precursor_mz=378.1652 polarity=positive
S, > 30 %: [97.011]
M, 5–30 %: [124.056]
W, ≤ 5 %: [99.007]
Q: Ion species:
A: [M+H]+
Q: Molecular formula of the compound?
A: C19H24FN3O2S
Q: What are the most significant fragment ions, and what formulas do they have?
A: 124.056 C7H7FN+; 97.011 C5H5S+
Q: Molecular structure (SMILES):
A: CC(C)(C)N(CC(=O)NCc1cccs1)CC(=O)Nc1ccc(F)cc1
Q: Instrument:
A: Bruker timsTOF Pro 2
Q: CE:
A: 60 eV
Q: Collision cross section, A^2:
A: 192.9
